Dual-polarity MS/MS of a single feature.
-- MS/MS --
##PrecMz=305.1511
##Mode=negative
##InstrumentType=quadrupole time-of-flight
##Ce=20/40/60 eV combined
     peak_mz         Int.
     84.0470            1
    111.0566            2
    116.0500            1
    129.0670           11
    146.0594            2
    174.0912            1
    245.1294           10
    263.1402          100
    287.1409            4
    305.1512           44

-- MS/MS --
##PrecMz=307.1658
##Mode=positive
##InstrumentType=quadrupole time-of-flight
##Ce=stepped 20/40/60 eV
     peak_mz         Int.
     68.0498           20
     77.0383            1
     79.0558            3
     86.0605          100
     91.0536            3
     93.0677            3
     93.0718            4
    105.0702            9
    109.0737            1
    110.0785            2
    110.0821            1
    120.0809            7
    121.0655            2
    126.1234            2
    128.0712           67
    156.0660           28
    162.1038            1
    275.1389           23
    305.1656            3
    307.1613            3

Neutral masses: 306.1584 from 305.1511 as [M-H]-, 306.1585 from 307.1658 as [M+H]+.
formula	C16H22N2O4
fragments	from the [M-H]- precursor, 287.1409 C16H19N2O3-; 263.1402 C14H19N2O3-; 245.1294 C14H17N2O2-; 129.0670 C5H9N2O2-
name	(2R,4R)-1-acetyl-4-hydroxy-N-{[2-(methoxymethyl)phenyl]methyl}pyrrolidine-2-carboxamide
smiles	C(=O)(NCc1ccccc1COC)C1CC(O)CN1C(C)=O
